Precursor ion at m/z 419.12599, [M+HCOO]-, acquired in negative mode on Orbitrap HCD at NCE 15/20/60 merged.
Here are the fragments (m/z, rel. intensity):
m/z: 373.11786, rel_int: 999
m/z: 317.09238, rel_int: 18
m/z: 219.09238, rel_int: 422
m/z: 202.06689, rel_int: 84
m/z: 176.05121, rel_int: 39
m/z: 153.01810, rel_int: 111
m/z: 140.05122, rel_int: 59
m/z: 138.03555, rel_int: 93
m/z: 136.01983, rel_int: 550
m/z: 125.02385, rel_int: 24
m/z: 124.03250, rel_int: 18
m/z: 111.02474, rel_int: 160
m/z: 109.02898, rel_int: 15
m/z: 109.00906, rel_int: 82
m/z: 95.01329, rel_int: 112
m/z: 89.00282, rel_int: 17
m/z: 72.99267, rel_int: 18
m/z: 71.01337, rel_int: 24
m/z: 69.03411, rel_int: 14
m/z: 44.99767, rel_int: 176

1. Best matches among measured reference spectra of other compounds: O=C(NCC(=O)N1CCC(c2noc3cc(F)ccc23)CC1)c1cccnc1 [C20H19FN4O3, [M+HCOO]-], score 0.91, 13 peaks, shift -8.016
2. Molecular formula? C19H19FN2O5
3. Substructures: alcohol; tertiary amine; benzene ring; piperidine; aryl fluoride
4. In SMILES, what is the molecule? O=c1cc(CO)oc(CN2CCC(c3noc4cc(F)ccc34)CC2)c1O
